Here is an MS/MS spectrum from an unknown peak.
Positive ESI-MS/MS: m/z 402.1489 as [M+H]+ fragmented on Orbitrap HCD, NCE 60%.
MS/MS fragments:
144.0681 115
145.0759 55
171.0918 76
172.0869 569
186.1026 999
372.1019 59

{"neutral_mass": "401.1409", "formula": "C20H23N3O4S", "smiles": "COc1cc(S(=O)(=O)NC(C)c2ccc(-n3ccnc3)cc2)c(OC)cc1C"}
